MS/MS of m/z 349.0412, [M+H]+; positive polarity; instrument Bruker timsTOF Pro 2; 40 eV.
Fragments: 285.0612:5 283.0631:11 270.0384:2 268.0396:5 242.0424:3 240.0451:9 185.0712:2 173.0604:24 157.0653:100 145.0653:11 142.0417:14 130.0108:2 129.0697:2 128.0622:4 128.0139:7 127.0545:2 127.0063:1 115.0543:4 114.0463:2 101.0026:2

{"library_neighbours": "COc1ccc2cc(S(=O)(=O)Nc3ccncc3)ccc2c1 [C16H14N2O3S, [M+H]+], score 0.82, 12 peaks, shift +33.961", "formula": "C16H13ClN2O3S", "fragments": "157.0653 C11H9O+; 145.0653 C10H9O+; 128.0622 C10H8+", "rdbe": "11", "groups": "methoxy; sulfonamide; benzene ring; pyridine; aryl chloride", "smiles": "COc1ccc2cc(S(=O)(=O)Nc3ccc(Cl)cn3)ccc2c1"}
